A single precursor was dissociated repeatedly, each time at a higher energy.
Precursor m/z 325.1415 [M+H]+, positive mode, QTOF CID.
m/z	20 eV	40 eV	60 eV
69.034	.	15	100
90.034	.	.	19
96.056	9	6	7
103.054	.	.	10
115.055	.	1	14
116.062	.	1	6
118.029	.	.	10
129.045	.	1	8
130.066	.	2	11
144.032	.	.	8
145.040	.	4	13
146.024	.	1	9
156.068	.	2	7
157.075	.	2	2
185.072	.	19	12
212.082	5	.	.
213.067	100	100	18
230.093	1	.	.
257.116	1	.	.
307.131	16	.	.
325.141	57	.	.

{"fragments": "307.131 C16H15N6O+; 213.067 C12H9N2O2+; 185.072 C11H9N2O+; 145.040 C8H5N2O+; 118.029 C7H4NO+; 90.034 C6H4N+", "formula": "C16H16N6O2", "smiles": "Cc1nc(CNC(=O)c2cccc(-c3noc(C4CC4)n3)c2)n[nH]1"}
